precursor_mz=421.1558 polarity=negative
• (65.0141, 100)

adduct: [M-H]-
formula: C27H22N2O3
precursor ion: C27H21N2O3-
fragments: 65.0141 C3HN2-
smiles: COc1ccc(C2C(C#N)=C(N)OC3=C2C(=O)CC(c2cccc4ccccc24)C3)cc1
instrument: Orbitrap ID-X
collision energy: 60% (normalized)
